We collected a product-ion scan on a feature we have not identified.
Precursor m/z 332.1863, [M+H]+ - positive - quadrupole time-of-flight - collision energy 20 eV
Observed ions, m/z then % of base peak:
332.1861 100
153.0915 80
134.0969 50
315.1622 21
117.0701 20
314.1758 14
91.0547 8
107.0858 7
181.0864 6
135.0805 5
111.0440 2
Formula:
C19H25NO4
Functional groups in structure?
carboxylic acid; amide; alcohol; benzene ring
Structure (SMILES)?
O=C(O)C12CCC(C(=O)NC(CO)Cc3ccccc3)(CC1)CC2
